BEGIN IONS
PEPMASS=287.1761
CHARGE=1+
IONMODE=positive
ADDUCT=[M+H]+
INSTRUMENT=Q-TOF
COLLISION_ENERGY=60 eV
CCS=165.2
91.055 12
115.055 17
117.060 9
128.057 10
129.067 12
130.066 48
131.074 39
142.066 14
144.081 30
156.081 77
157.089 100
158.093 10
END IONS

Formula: C17H22N2O2
Smiles: CC(Cc1cn(C)c2ccccc12)NC(=O)C1CCOC1
